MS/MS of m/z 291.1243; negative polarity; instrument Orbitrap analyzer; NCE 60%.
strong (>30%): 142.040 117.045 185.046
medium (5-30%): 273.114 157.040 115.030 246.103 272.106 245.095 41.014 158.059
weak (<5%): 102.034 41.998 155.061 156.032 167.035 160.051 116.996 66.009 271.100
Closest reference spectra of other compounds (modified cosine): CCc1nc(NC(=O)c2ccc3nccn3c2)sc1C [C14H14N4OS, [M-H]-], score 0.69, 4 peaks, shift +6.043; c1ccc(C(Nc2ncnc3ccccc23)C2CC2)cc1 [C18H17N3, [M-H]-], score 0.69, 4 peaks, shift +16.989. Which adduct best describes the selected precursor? [M-H]-. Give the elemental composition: C17H16N4O. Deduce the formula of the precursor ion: C17H15N4O-. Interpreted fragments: 273.114 C17H13N4-; 185.046 C9H5N4O-; 158.059 C8H6N4-; 142.040 C8H4N3-; 102.034 C7H4N-. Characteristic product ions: 41.998 = cyanate. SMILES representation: Cc1cc(C)cc(C(=O)Nc2ccccc2-c2ncn[nH]2)c1.
